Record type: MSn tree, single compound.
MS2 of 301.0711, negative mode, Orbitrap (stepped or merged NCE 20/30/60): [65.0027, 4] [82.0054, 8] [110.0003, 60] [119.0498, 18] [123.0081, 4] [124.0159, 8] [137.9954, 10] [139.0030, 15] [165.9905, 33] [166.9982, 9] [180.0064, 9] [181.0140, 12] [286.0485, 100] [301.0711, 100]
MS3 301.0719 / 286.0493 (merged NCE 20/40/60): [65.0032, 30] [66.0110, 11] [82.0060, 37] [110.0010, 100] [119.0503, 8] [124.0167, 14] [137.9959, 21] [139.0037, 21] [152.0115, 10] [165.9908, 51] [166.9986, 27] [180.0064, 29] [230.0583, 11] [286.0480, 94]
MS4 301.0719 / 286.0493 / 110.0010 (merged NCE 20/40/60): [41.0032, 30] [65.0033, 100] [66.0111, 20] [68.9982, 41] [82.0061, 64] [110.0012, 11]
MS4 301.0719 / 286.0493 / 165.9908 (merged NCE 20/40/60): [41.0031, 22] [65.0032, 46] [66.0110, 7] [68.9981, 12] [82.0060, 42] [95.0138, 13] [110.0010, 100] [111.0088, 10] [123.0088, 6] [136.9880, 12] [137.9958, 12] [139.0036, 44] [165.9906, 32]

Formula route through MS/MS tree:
C16H13O6-, minus CH3 gives C15H10O6-, minus C10H8O3 gives C5H2O3-
C16H13O6-, minus CH3 gives C15H10O6-, minus C8H8O gives C7H2O5-
{"adduct": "[M-H]-", "formula": "C16H14O6", "class": "Phenylpropanoids and polyketides > Flavonoids", "np_class": "Shikimates and Phenylpropanoids; Flavonoids; Flavanones", "smiles": "COc1c(O)cc2c(c1O)C(=O)CC(c1ccc(O)cc1)O2", "name": "6-Methoxynaringenin", "main_family": "Asteraceae"}
